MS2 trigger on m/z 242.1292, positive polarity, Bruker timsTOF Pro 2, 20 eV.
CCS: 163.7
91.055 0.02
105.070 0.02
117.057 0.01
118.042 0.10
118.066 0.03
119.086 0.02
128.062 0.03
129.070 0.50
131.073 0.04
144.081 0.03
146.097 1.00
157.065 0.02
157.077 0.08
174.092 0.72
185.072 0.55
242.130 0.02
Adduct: [M+H]+
Formula: C14H15N3O
Fragments: 185.072 C11H9N2O+, 174.092 C11H12NO+, 157.077 C10H9N2+, 146.097 C10H12N+, 144.081 C10H10N+, 131.073 C9H9N+
Smiles: O=C(NC1CC1)c1ccc(Cn2cccn2)cc1
